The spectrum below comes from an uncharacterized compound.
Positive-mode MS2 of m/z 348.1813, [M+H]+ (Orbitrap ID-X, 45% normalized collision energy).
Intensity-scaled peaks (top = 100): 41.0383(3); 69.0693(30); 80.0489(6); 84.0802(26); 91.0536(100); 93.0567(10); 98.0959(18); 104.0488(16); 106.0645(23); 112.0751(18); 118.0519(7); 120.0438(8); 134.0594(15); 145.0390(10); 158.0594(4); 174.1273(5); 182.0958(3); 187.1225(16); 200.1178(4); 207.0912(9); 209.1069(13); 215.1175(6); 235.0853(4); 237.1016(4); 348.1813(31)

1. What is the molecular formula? C20H21N5O
2. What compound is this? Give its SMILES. O=C(c1nnn(Cc2ccccc2)c1-c1ccncc1)N1CCCCC1
